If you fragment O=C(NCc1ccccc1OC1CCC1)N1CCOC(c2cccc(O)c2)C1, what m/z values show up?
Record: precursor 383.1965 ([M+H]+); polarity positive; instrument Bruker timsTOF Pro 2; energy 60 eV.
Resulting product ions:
# STRONG [above 30% of base peak]
91.0555	105.0709	107.0502	133.0656
# MEDIUM [5-30%]
77.0399	79.0554	103.0551	119.0501	132.0571	144.0454	145.0655	146.0733
